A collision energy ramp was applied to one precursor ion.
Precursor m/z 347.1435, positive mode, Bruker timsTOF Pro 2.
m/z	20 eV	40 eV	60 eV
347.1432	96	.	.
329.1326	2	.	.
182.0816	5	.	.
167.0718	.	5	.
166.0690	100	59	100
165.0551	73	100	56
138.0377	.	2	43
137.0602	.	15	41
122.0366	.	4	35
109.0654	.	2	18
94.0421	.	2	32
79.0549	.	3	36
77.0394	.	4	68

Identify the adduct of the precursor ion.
[M+H]+
MS2 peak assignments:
166.0690 C9H12NS+; 165.0551 C9H9O3+; 138.0377 C7H8NS+; 137.0602 C8H9O2+; 122.0366 C7H6O2+; 109.0654 C7H9O+; 94.0421 C6H6O+; 79.0549 C6H7+
Top-ranked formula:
C18H22N2O3S
SMILES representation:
COc1ccc(C(=O)NCCc2nc3c(s2)CCCC3)cc1OC
